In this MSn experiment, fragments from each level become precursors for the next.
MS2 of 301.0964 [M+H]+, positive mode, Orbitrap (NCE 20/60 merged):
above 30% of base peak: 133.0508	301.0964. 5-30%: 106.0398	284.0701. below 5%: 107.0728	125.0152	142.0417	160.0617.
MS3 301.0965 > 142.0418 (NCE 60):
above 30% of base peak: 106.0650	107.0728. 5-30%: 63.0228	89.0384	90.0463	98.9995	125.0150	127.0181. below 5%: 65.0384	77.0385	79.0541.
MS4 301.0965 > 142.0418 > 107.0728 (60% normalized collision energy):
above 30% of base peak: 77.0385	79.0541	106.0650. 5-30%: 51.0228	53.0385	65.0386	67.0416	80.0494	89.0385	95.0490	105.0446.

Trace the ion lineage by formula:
C14H14ClN6+ -(C7H5N5)-> C7H9ClN+ -(Cl)-> C7H9N+
- What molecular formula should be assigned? C14H13ClN6
- What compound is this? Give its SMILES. CNc1nc(Nc2ccc(C)c(Cl)c2)c2nccnc2n1
